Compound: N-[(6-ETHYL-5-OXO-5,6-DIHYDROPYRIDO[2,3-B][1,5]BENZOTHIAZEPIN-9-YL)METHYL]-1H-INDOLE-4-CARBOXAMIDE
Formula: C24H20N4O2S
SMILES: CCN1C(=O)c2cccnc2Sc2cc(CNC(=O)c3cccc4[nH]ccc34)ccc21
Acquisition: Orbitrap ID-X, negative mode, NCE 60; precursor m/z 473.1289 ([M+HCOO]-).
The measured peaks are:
• 116.050,999
• 148.022,252
• 147.014,171
• 427.122,159
• 57.975,151
• 115.042,137
• 226.019,129
• 159.055,118
• 41.998,101
• 190.019,97
• 169.040,90
• 255.058,83
